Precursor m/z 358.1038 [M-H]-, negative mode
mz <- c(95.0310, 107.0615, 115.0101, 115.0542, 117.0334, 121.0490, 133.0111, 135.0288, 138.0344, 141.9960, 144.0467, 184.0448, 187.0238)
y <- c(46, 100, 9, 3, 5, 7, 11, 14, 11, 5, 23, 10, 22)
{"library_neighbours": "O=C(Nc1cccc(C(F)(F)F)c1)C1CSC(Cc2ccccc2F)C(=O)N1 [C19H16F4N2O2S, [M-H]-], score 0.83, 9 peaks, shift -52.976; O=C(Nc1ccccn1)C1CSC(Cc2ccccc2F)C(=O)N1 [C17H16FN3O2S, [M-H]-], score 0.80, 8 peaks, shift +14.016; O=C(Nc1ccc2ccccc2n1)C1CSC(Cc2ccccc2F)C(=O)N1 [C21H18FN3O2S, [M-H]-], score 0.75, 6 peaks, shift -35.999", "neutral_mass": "359.1104", "candidate_formulas": "C18H18FN3O2S (+2.0 ppm), C12H20F3N3O4S (-4.4 ppm), C18H15F2N3O3 (+8.2 ppm); 94 CHNOPSFCl formulas within 10 ppm", "formula": "C18H18FN3O2S", "precursor_ion": "C18H17FN3O2S-", "fragments": "141.9960 C5H4NO2S-; 133.0111 C8H5S-; 115.0101 C4H5NOS-; 107.0615 C6H7N2-; 95.0310 C6H4F-", "name": "6-[(2-fluorophenyl)methyl]-N-(5-methylpyridin-2-yl)-5-oxothiomorpholine-3-carboxamide", "smiles": "Cc1ccc(NC(=O)C2CSC(Cc3ccccc3F)C(=O)N2)nc1", "instrument": "Bruker timsTOF Pro 2", "collision_energy": "60 eV", "ccs": "190.3"}
